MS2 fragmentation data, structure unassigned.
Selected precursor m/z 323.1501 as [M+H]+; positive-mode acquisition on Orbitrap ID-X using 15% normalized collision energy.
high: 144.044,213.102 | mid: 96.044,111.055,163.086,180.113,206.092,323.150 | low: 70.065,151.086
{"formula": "C18H18N4O2", "rdbe": "12", "smiles": "Cc1ccc(OC2CCN(C(=O)c3cc4ccccc4[nH]3)C2)nn1"}
